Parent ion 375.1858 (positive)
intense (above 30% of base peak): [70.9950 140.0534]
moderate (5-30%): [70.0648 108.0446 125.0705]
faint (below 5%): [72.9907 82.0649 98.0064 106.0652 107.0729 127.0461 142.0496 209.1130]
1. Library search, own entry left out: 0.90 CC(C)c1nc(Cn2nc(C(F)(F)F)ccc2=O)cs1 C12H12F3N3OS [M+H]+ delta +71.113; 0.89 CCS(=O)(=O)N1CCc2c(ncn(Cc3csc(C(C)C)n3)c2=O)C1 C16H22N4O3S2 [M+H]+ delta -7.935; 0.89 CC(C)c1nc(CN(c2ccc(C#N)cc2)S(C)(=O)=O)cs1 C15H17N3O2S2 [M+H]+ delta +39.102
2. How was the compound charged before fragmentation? [M+H]+
3. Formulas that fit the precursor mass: C13H32Cl2N6S (-0.3 ppm), C15H29ClF2N2O4 (+0.4 ppm), C12H26N10S2 (+0.5 ppm), C19H26N4O2S (+2.3 ppm); 78 CHNOPSFCl formulas within 10 ppm
4. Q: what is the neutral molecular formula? C19H26N4O2S
5. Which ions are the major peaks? 140.0534 C7H10NS+; 125.0705 C6H9N2O+; 108.0446 C6H6NO+; 98.0064 C4H4NS+; 70.0648 C4H8N+
6. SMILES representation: CC(=O)NCc1cc(OC2CCN(Cc3csc(C(C)C)n3)C2)ccn1
7. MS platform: Bruker timsTOF Pro 2
8. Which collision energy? 60 eV
9. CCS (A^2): 188.3
